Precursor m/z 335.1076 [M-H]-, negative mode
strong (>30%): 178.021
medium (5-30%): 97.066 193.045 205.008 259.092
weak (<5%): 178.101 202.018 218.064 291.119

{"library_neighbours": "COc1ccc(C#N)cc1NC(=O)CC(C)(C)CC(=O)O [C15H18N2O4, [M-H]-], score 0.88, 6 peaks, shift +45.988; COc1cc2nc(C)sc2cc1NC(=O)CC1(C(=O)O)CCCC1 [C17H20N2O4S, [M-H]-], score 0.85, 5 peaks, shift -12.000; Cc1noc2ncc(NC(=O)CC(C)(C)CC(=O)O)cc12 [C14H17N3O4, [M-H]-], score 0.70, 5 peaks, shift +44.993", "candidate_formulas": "C16H20N2O4S (+1.5 ppm), C9H17F5N6S (-2.0 ppm), C13H24ClF3O2S (+3.3 ppm), C13H19ClF2N4O2 (-4.7 ppm); 76 CHNOPSFCl formulas within 10 ppm", "formula": "C16H20N2O4S", "precursor_ion": "C16H19N2O4S-", "fragments": "259.092 C14H15N2OS-, 205.008 C9H5N2O2S-, 178.021 C8H6N2OS-", "groups": "carboxylic acid, amide, methoxy, benzene ring, thiazole", "smiles": "COc1cc2nc(C)sc2cc1NC(=O)CC(C)(C)CC(=O)O", "instrument": "Bruker timsTOF Pro 2", "collision_energy": "40 eV", "ccs": "182.9"}
